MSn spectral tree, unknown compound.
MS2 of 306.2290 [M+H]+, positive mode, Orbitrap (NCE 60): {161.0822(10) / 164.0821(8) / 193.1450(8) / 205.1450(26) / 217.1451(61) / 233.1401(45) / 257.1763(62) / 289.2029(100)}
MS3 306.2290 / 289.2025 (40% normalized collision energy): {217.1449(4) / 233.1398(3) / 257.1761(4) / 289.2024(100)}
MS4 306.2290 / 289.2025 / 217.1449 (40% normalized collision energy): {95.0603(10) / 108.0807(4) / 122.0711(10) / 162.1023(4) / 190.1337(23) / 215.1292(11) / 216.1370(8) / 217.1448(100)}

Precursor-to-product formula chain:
C16H28N5O+, minus H3N gives C16H25N4O+, minus C4H8O gives C12H17N4+
FORMULA: C16H27N5O
SMILES: COC1CC(CN)N(c2cc(N3CCC(C)CC3)ncn2)C1
